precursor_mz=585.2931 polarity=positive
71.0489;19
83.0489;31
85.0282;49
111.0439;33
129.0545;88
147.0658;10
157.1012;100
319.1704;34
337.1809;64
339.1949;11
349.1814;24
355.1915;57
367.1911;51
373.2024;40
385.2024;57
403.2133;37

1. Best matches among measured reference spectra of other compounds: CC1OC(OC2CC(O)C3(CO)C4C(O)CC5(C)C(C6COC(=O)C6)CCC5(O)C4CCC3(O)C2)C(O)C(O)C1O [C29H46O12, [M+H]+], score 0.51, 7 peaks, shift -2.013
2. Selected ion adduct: [M+H]+
3. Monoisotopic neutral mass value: 584.2833
4. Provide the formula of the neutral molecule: C29H44O12
5. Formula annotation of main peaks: 385.2024 C23H29O5+; 367.1911 C23H27O4+; 355.1915 C22H27O4+; 157.1012 C12H13+; 129.0545 C6H9O3+
6. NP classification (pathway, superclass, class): Terpenoids; Steroids
7. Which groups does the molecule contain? lactone, alcohol, glycoside, steroid-type tetracycle
8. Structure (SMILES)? CC1OC(OC2CC(O)C3(CO)C4C(O)CC5(C)C(C6=CC(=O)OC6)CCC5(O)C4CCC3(O)C2)C(O)C(O)C1O
9. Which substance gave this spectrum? ouabain
10. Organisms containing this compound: Strophanthus kombe, Strophanthus gratus, Acokanthera schimperi, among others
11. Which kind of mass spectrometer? Orbitrap ID-X
12. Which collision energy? NCE 20%
